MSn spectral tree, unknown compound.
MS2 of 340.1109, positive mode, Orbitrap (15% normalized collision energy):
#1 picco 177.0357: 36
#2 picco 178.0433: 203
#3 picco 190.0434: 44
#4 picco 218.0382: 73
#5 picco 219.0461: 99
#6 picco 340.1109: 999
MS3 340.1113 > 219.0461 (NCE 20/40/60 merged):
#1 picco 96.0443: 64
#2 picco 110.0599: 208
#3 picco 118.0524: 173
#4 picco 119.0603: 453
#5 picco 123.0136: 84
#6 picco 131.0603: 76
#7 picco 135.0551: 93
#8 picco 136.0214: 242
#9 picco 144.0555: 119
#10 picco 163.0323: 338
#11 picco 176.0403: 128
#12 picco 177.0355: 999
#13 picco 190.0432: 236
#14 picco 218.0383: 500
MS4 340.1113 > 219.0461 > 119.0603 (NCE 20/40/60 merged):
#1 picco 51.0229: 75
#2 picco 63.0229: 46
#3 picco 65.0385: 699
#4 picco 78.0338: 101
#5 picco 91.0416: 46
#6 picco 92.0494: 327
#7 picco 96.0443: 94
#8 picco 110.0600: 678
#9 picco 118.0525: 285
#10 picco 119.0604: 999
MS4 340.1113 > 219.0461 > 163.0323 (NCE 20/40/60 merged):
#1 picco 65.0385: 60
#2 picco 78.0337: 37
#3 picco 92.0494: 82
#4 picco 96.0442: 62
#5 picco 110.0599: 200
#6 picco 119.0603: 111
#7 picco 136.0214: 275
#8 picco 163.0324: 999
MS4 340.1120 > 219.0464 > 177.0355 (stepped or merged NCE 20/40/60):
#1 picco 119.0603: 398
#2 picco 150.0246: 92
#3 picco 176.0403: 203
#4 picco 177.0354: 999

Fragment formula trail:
C18H18N3O2S+ -(C8H9O)-> C10H9N3OS+ -(C2H2NO)-> C8H7N2S+
Question: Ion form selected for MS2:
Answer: [M+H]+
Question: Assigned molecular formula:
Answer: C18H17N3O2S
Question: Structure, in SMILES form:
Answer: Cc1ccc(OCC(=O)Nc2ncc(-c3ccccn3)s2)c(C)c1
